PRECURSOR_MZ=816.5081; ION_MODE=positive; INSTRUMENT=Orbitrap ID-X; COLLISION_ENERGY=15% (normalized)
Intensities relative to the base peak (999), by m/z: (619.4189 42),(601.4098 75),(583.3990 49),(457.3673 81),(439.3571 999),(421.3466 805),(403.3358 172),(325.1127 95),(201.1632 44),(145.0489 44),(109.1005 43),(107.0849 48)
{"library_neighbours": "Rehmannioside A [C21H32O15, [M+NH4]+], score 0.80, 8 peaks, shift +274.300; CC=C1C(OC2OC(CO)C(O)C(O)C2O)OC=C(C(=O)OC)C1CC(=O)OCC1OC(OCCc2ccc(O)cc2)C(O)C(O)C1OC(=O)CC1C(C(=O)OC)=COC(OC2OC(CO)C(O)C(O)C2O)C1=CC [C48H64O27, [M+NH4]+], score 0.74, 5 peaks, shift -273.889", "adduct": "[M+NH4]+", "formula": "C42H70O14", "precursor_ion": "C42H74NO14+", "class": "Steroidal glycosides", "smiles": "CC(=CCCC(CO)C1CCC2(C)C3CCC4C(C)(C)C(OC5OC(CO)C(O)C(O)C5O)CC(O)C45CC35CCC12C)COC1OC(CO)C(O)C(O)C1O"}
